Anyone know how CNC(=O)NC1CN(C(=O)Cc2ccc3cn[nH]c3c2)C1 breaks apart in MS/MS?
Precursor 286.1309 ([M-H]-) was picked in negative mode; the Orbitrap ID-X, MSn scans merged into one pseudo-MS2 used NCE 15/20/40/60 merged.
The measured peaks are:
s (over 30%) | 41.998 [CNO-],255.088 [C13H11N4O2-]
m (5 to 30%) | 130.054 [C8H6N2-],131.061 [C8H7N2-],186.067 [C10H8N3O-],286.131 [C14H16N5O2-]
w (up to 5%) | 157.041 [C9H5N2O-],163.051
